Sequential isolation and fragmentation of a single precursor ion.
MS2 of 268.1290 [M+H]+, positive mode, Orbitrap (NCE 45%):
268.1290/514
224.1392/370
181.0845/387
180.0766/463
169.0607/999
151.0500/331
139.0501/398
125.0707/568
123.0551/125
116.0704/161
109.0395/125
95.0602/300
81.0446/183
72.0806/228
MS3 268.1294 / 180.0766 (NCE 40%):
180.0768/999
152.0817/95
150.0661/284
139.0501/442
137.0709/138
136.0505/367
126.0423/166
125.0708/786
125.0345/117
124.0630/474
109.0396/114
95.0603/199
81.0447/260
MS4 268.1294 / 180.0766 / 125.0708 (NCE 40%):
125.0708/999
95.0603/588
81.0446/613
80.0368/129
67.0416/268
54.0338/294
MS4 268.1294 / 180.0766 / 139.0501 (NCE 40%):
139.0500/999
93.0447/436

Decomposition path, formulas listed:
C12H18N3O4+, minus C4H8O2 gives C8H10N3O2+, minus C2HNO gives C6H9N2O+
C12H18N3O4+, minus C4H8O2 gives C8H10N3O2+, minus C2H3N gives C6H7N2O2+
1. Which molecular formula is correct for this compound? C12H17N3O4
2. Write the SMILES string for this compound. CCCN(CC(=O)O)C(=O)c1cnc2n1CCOC2
